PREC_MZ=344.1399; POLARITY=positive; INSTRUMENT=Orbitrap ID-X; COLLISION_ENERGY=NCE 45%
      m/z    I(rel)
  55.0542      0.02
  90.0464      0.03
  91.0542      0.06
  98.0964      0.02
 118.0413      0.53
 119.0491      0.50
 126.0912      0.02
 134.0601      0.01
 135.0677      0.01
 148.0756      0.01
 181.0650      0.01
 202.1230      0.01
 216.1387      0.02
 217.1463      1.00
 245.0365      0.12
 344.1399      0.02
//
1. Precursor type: [M+H]+
2. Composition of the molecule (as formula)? C20H22ClNO2
3. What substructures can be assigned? amide, benzene ring, piperidine, aryl chloride
4. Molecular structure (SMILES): CC1CCCCN1C(=O)c1cccc(COc2ccccc2Cl)c1
